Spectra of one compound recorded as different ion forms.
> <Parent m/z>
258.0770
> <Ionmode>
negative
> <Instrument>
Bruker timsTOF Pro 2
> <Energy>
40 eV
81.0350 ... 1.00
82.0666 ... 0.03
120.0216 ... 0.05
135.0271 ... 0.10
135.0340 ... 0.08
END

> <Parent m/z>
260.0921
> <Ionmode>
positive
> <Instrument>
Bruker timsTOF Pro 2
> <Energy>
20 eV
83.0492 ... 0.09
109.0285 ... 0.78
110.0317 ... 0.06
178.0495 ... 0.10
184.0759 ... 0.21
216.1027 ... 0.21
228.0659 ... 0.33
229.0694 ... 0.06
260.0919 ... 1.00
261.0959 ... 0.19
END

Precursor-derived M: 259.0843 from 258.0770 as [M-H]-, 259.0848 from 260.0921 as [M+H]+.
{"formula": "C14H13NO4", "fragments": "from the [M-H]- precursor, 135.0340 C7H5NO2-; 120.0216 C7H4O2-; 81.0350 C5H5O-", "smiles": "COC(=O)c1ccc(NC(=O)c2ccc(C)o2)cc1"}
